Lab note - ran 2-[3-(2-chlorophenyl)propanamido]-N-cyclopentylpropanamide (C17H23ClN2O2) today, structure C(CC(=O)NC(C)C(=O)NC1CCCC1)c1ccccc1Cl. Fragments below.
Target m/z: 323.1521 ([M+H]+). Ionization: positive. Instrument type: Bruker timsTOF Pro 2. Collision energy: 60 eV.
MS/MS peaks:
77.0386 → 31 C6H5+; 86.0966 → 10 C5H12N+; 103.0545 → 100 C8H7+; 125.0157 → 28 C7H6Cl+; 139.0313 → 48 C8H8Cl+
